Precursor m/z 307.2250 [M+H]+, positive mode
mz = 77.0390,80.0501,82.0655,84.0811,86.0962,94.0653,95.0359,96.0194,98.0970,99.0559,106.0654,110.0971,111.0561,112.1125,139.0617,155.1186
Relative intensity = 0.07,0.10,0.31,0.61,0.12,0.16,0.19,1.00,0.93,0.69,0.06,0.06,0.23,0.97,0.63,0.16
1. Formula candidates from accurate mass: C15H26N6O (+3.0 ppm), C15H34N2S2 (+4.5 ppm), C16H31FO4 (-9.5 ppm); 13 CHNOPSFCl formulas within 10 ppm
2. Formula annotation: C15H26N6O
3. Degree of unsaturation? 6
4. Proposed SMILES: CC1CCN(CCNC(=O)c2cnnn2C2CCNCC2)C1
5. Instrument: Bruker timsTOF Pro 2
6. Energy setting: 60 eV
7. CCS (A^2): 177.5
